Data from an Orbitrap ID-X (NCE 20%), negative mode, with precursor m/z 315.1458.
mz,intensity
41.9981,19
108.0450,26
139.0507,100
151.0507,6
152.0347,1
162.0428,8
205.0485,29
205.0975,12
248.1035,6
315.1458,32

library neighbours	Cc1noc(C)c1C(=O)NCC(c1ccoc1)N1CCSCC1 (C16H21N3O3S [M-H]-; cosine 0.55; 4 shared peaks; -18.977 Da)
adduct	[M-H]-
formula	C16H20N4O3
precursor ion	C16H19N4O3-
fragments	205.0975 C11H13N2O2-, 162.0428 C8H6N2O2-, 151.0507 C7H7N2O2-, 139.0507 C6H7N2O2-, 108.0450 C6H6NO-, 41.9981 CNO-
rdbe	9
smiles	CC(C)C(NC(=O)c1cccc(=O)n1C)c1nc(C2CC2)no1
